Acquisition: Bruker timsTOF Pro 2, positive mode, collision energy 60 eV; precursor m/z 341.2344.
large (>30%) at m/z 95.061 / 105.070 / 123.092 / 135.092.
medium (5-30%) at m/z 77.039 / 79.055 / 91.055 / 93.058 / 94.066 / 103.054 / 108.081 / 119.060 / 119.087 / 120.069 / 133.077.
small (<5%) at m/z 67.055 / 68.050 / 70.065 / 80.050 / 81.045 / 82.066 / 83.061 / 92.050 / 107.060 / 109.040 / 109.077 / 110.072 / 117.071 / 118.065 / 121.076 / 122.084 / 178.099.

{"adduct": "[M+H]+", "neutral_mass": "340.2263", "precursor_ion": "C20H29N4O+", "fragments": "135.092 C8H11N2+, 123.092 C7H11N2+, 95.061 C5H7N2+", "diagnostic_ions": "77.039 = phenyl", "formula": "C20H28N4O", "smiles": "Cc1ccc(C(C)(C)CNC(=O)N2CCC(c3cnn(C)c3)C2)cc1"}
